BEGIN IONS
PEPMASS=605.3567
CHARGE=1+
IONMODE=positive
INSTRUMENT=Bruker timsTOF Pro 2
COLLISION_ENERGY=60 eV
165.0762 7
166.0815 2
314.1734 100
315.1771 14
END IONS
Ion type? [2M+Na]+
Deduce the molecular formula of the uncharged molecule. C17H25NO3
The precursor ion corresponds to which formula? C34H50N2NaO6+
